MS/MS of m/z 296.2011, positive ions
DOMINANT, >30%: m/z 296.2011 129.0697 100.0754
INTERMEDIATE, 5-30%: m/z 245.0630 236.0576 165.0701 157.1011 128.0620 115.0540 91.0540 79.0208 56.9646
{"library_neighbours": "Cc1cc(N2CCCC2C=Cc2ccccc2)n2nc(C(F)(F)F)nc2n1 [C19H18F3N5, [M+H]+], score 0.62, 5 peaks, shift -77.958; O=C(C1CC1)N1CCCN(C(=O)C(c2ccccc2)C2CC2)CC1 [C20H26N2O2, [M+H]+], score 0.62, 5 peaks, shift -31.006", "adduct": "[M+H-H2O]+", "candidate_formulas": "C11H29FN5O2P (+0.3 ppm), C20H27NO2 (+0.7 ppm), C15H30F3NS (-2.3 ppm), C15H28ClN5 (+3.4 ppm), C15H27F4NO (+4.8 ppm); 9 CHNOPSFCl formulas within 5 ppm", "formula": "C20H27NO2", "precursor_ion": "C20H26NO+", "fragments": "165.0701 C13H9+, 157.1011 C12H13+, 129.0697 C10H9+, 128.0620 C10H8+, 115.0540 C9H7+, 100.0754 C5H10NO+, 91.0540 C7H7+", "diagnostic_ions": "100.0754 = methylene-morpholinium", "smiles": "OC(CC#CCN1CCOCC1)(c1ccccc1)C1CCCC1", "instrument": "Orbitrap ID-X, MSn scans merged into one pseudo-MS2", "collision_energy": "merged NCE 20/30/40/60"}
